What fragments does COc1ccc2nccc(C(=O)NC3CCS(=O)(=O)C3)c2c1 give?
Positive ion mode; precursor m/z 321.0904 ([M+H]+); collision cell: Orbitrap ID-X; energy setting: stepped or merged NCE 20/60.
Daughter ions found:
321.090	100
229.097	3
203.082	4
201.102	56
185.071	4
174.091	13
159.068	9
158.060	4
